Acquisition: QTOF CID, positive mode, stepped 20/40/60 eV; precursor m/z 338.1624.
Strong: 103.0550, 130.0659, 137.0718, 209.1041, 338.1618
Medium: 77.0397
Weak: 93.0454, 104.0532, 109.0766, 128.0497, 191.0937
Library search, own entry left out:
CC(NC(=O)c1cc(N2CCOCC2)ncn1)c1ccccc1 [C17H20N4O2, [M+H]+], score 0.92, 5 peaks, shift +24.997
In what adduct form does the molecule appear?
[M+H]+
Candidate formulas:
C10H23F4N5OS (-2.4 ppm), C18H19N5O2 (+3.7 ppm), C17H23NO6 (+7.7 ppm), C15H20F5N3 (-7.8 ppm); 35 CHNOPSFCl formulas within 10 ppm
Which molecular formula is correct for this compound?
C18H19N5O2
Assigned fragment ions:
209.1041 C9H13N4O2+, 130.0659 C9H8N+, 103.0550 C8H7+
Motif-indicating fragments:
77.0397 = phenyl
Assigned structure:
c1nc(C(=O)NC(C)c2ccc(C#N)cc2)cc(N2CCOCC2)n1
